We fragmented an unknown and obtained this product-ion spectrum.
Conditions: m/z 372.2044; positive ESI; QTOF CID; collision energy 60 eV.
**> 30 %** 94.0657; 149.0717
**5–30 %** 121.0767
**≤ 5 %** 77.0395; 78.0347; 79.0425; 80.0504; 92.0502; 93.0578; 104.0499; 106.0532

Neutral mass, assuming [M+H]+: 372.2044 - 1.0073 = 371.1971 Da.
Mass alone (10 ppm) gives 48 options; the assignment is C19H25N5O3, error +3.7 ppm, RDBE 10.
Consistent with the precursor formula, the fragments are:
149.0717 C8H9N2O+, loss of C11H17N3O2
121.0767 C7H9N2+, loss of C12H17N3O3
106.0532 C6H6N2+, loss of C13H20N3O3
94.0657 C6H8N+, loss of C13H18N4O3
93.0578 C6H7N+, loss of C13H19N4O3
92.0502 C6H6N+, loss of C13H20N4O3
79.0425 C5H5N+, loss of C14H21N4O3
With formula C19H25N5O3, the structure that explains the spectrum is CN(C)c1ccc(C(=O)N2CCCCC2c2nnc(C3CCCO3)o2)cn1.
